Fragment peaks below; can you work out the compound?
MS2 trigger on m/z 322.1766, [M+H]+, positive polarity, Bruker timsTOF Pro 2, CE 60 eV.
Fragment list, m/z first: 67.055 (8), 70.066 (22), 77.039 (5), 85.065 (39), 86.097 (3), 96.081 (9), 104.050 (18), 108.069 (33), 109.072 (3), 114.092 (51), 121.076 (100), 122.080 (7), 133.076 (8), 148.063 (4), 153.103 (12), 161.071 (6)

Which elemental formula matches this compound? C16H23N3O4
Suggested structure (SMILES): COCCc1ccnc(NC(=O)CN2CCCCC(O)C2=O)c1
